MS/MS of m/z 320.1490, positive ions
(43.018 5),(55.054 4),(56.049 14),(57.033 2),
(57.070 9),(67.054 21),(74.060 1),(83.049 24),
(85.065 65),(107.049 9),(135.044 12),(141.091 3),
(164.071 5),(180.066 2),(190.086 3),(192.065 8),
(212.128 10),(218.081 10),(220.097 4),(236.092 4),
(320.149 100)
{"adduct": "[M+H]+", "candidate_formulas": "C15H23F2NO2S (-0.1 ppm), C17H21NO5 (-0.8 ppm), C8H23FN5O5P (-1.1 ppm), C12H22ClN5O3 (+1.9 ppm), C18H17N5O (-5.0 ppm); 20 CHNOPSFCl formulas within 5 ppm", "formula": "C17H21NO5", "precursor_ion": "C17H22NO5+", "fragments": "218.081 C12H12NO3+, 212.128 C11H18NO3+, 135.044 C8H7O2+, 85.065 C5H9O+, 83.049 C5H7O+, 67.054 C5H7+, 57.070 C4H9+, 56.049 C3H6N+", "smiles": "C1C(OCC2CCOC2)CN1C(=O)C1COc2ccccc2O1", "instrument": "Orbitrap ID-X", "collision_energy": "NCE 20"}
